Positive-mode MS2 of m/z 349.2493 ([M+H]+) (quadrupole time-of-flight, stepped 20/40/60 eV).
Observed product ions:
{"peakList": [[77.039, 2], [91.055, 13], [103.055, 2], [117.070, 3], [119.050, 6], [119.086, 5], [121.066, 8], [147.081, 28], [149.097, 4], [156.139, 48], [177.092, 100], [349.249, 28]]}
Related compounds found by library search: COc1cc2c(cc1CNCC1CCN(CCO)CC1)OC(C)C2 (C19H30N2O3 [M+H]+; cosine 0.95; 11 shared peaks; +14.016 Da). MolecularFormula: C20H32N2O3. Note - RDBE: 6. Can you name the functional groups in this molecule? alcohol, methoxy, secondary amine, tertiary amine, benzene ring, piperidine. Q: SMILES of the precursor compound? COc1cc2c(cc1CNCC1CCN(CC(C)O)CC1)OC(C)C2.
